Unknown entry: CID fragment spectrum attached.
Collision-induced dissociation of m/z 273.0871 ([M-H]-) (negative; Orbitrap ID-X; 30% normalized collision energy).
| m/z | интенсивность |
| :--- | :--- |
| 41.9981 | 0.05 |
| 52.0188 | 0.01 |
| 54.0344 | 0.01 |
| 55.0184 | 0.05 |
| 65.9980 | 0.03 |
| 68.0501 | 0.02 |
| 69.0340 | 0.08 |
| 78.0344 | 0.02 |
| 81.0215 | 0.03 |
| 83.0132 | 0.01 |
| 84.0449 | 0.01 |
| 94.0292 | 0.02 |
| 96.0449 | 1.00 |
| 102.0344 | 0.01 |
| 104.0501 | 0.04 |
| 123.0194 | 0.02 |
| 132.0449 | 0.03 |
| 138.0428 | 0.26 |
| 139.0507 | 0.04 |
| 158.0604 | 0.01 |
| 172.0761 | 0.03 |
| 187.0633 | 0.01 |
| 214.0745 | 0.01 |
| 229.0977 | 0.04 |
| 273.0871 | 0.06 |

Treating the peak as [M-H]- leaves a neutral of 273.0871 + 1.0073 = 274.0944 Da.
The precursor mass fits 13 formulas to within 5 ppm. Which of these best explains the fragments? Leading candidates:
C8H15N6O3P +0.2 ppm, 97%
C9H15ClN6O2 -0.5 ppm, 95%
C12H16F2N2OS -2.8 ppm, 78%
C14H14N2O4 -3.6 ppm, 99%
Note: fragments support C14H14N2O4 best. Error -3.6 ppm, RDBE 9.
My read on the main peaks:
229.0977 C13H13N2O2-, loss of carbon dioxide (CO2)
139.0507 C6H7N2O2-, loss of C8H6O2
138.0428 C6H6N2O2-, loss of C8H7O2
104.0501 C7H6N-, loss of C7H7NO4
96.0449 C5H6NO-, loss of C9H7NO3
41.9981 CNO-, loss of C13H13NO3; cyanate
Bond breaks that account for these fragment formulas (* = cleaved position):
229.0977 *c1cccc(CNC(=O)c2c(C)noc2C)c1
139.0507 *NC(=O)c1c(C)noc1C
138.0428 *NC(=O)c1c(C)noc1C
104.0501 *NCc1cccc(*)c1
Hit: 3-{[(3,5-dimethyl-1,2-oxazol-4-yl)formamido]methyl}benzoic acid, C14H14N2O4, Cc1onc(C)c1C(=O)NCc1cccc(C(=O)O)c1
